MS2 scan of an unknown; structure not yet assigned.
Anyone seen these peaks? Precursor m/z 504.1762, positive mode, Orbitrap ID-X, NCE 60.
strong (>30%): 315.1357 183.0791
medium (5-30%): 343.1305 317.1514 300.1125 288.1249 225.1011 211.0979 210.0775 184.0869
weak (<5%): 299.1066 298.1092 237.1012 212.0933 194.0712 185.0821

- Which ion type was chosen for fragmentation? [M+H]+
- So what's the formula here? C26H20F3N7O
- Sum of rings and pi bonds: 19
- What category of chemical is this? Benzenoids > Benzene and substituted derivatives > Anilides
- Annotated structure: Cc1ccc(C(=O)Nc2cccc(C(F)(F)F)c2)cc1Nc1nc(-c2cccnc2)nc2nn(C)cc12
- Identify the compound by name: NVP-BHG712 isomer
